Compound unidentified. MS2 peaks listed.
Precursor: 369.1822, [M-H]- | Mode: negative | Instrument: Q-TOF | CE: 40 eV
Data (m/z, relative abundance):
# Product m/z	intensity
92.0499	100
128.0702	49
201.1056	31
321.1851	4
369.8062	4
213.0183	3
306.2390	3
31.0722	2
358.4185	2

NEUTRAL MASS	370.1893
FORMULA	C21H26N2O4
GROUPS	carboxylic acid; amide; benzene ring; piperidine
SMILES	O=C(CC1=CCCCC1)Nc1ccc(C(=O)N2CCC(C(=O)O)CC2)cc1
NAME	1-{4-[2-(cyclohex-1-en-1-yl)acetamido]benzoyl}piperidine-4-carboxylic acid
